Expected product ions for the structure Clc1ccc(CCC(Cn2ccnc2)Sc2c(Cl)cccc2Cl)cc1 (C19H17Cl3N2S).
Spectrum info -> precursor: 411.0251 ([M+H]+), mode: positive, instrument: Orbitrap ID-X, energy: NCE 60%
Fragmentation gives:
Tall (>30%): 125.0151 / 129.0698 / 130.0776 / 165.0466
Medium (5-30%): 128.0620
Short (<5%): 115.0542
